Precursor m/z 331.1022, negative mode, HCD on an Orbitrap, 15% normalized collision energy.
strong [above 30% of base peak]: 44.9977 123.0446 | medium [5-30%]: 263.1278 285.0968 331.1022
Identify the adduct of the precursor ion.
[M+HCOO]-
Suggest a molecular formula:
C13H18O7
Structural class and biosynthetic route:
Shikimates and Phenylpropanoids; Phenolic acids (C6-C1); Simple phenolic acids
Q: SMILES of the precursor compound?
O(c1ccccc1CO)C1OC(CO)C(O)C(O)C1O
Name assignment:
salicin
Common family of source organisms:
Salicaceae
